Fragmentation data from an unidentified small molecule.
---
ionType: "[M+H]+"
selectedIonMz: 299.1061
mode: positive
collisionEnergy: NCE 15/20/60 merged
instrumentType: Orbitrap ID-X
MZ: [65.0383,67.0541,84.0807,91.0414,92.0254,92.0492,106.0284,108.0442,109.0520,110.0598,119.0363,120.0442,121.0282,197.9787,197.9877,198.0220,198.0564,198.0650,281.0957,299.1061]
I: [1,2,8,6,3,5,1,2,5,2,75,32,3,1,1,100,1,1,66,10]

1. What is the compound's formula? C13H18N2O4S
2. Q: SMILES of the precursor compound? CS(=O)(=O)Nc1ccc(C(=O)NCC2(O)CCC2)cc1
